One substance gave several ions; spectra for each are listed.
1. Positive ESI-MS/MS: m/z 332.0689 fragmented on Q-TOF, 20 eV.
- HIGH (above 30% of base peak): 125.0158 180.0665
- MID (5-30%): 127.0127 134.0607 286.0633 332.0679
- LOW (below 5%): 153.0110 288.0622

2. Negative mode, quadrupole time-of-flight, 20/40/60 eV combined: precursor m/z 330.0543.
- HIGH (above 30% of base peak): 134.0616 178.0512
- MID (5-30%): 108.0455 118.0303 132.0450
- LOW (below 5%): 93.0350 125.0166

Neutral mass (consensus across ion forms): 331.0616 from 332.0689 as [M+H]+; 331.0616 from 330.0543 as [M-H]-
Q: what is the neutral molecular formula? C17H14ClNO4. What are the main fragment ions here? from the [M+H]+ precursor, 286.0633 C16H13ClNO2+, 180.0665 C9H10NO3+, 134.0607 C8H8NO+, 125.0158 C7H6Cl+. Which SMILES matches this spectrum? O=C(O)C1CN(C(=O)Cc2ccccc2Cl)c2ccccc2O1.
